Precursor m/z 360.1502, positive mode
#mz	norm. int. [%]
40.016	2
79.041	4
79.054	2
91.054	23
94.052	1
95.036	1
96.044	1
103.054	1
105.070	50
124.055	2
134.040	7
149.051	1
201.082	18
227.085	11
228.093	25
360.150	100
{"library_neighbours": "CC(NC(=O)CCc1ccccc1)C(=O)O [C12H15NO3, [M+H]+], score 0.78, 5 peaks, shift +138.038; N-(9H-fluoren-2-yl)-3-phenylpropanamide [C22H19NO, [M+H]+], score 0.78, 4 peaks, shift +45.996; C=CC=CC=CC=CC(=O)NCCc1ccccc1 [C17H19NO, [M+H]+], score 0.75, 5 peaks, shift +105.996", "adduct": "[M+H]+", "candidate_formulas": "C12H16F3N9O (-0.2 ppm), C12H24F3N5S2 (+1.1 ppm), C22H18FN3O (-1.3 ppm), C16H26ClN3O2S (-1.4 ppm); 35 CHNOPSFCl formulas within 5 ppm", "formula": "C22H18FN3O", "fragments": "228.093 C13H11FN3+, 105.070 C8H9+, 91.054 C7H7+", "diagnostic_ions": "91.054 = benzyl/tropylium", "smiles": "O=C(CCc1ccccc1)Nc1c(-c2ccc(F)cc2)nc2ccccn12", "instrument": "Orbitrap ID-X", "collision_energy": "merged NCE 20/45/60"}
